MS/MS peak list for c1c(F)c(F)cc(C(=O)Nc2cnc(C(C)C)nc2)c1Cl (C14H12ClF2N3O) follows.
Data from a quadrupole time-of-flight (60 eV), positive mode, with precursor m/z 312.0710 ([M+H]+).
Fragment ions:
# M/Z | RelativeIntensity | Ion
95.0610 | 165 | 
96.9847 | 179 | 
112.0123 | 97 | C6H2F2+
122.0719 | 198 | 
123.0561 | 64 | 
123.0797 | 111 | 
124.0634 | 24 | 
126.0279 | 53 | 
138.1033 | 88 | 
146.9814 | 750 | C6H2ClF2+
148.0517 | 38 | 
153.0392 | 222 | 
173.9923 | 51 | C7H3ClF2N+
174.9790 | 999 | 
180.0500 | 23 | 
296.0411 | 28 | C13H9ClF2N3O+
CCS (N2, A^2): 170.2
